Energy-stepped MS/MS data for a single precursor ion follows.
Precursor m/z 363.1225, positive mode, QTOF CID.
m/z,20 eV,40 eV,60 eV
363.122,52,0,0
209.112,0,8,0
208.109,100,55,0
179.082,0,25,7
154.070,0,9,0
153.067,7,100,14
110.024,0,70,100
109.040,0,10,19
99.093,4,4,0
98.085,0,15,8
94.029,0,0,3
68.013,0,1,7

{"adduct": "[M+H]+", "fragments": "179.082 C9H11N2O2+; 110.024 C5H4NO2+; 109.040 C5H5N2O+; 98.085 C5H10N2+", "formula": "C17H19ClN4O3", "smiles": "Cc1ocnc1C(=O)N1CCN(CC(=O)Nc2ccccc2Cl)CC1"}
